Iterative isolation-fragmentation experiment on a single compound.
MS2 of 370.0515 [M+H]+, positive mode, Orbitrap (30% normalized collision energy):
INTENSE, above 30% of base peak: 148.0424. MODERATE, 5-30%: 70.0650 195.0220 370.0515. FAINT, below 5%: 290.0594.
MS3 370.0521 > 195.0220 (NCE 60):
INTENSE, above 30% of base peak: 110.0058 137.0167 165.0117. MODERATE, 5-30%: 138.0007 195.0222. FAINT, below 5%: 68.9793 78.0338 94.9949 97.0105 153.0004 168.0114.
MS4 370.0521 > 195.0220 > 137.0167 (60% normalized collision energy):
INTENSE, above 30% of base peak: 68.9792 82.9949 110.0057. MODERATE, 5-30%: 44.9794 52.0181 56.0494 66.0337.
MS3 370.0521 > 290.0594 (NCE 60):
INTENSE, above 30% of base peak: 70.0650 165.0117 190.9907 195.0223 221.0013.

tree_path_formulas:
C14H16N3O5S2+ -(C6H9NO3S)-> C8H7N2O2S+ -(C2H2O2)-> C6H5N2S+
C14H16N3O5S2+ -(CH4O2S)-> C13H12N3O3S+
formula: C14H15N3O5S2
smiles: CS(=O)(=O)N1CCCC1C(=O)Nc1nc2cc3c(cc2s1)OCO3
